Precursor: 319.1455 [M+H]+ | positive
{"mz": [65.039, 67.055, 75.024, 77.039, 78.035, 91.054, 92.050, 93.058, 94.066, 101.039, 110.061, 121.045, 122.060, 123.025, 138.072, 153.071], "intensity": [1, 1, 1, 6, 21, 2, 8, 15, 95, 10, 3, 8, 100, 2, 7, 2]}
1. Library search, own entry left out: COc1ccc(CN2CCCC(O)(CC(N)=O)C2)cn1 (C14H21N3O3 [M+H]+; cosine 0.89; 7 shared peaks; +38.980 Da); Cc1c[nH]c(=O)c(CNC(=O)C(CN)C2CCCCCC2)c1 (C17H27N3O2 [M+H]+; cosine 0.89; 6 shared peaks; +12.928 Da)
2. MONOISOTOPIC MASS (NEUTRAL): 318.1380
3. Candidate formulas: C17H19FN2O3 (+0.8 ppm), C10H24F2N4OS2 (+7.1 ppm), C25H18 (-8.3 ppm); 46 CHNOPSFCl formulas within 10 ppm
4. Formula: C17H19FN2O3
5. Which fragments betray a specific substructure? 77.039 = phenyl
6. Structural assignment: COC(C)(C(=O)NCc1ccc(C)[nH]c1=O)c1ccccc1F
7. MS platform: Bruker timsTOF Pro 2
8. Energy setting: 60 eV
9. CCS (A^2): 172.5
